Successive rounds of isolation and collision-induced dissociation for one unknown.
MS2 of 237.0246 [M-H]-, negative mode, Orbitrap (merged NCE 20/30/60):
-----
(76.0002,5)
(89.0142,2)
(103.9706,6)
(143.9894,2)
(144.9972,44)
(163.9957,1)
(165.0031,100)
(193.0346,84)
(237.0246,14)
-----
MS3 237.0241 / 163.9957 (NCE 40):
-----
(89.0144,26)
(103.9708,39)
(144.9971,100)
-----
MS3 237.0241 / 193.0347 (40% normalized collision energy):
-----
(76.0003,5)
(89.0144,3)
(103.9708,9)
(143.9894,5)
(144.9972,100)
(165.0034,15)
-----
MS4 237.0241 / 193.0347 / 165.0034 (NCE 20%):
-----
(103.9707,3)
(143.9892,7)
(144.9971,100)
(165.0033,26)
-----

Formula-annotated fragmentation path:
C8H8ClF2N2O2-, minus C3H5O2 gives C5H3ClF2N2-
C8H8ClF2N2O2-, minus CO2 gives C7H8ClF2N2-, minus C2H4 gives C5H4ClF2N2-
1. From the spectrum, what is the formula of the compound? C8H9ClF2N2O2
2. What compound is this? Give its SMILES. Cc1c(Cl)c(C(F)F)nn1C(C)C(=O)O
